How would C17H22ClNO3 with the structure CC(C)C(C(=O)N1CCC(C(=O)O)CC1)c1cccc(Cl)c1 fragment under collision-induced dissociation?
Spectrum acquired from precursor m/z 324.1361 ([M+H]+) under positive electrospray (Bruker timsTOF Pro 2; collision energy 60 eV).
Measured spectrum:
high [>30%]: 125.016 | mid [5-30%]: 84.081,89.039,91.054,103.054 | low [<5%]: 99.000,112.076
